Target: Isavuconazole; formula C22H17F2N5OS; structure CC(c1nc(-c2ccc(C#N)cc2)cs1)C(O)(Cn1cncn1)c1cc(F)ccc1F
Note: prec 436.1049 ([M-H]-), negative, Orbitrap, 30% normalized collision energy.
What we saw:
msms:
  202.041: 19
  213.049: 88  # C12H9N2S-
  222.048: 100
